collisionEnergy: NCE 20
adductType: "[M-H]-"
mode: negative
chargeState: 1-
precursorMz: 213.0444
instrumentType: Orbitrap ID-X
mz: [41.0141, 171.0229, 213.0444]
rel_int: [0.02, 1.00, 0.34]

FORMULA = C7H10N4O2S
PRECURSOR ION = C7H9N4O2S-
GROUPS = aniline nitrogen; sulfonamide; guanidine; benzene ring
SMILES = c1cc(S(=O)(=O)N=C(N)N)ccc1N
NAME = sulfaguanidine
